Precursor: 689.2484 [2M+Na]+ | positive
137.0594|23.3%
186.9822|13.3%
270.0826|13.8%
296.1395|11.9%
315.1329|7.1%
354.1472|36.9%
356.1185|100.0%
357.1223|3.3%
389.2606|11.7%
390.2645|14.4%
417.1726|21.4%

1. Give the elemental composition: C17H17F2N3O2
2. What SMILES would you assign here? Cc1nn(C)c(=O)c(C(=O)N2CCCc3c(F)ccc(F)c32)c1C
3. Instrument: Bruker timsTOF Pro 2
4. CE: 60 eV
5. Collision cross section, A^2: 254.6
